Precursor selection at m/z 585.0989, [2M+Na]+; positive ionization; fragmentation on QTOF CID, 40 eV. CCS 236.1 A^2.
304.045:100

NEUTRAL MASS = 281.0544
FORMULA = C13H15NO2S2
FRAGMENTS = 304.045 C13H15NNaO2S2+
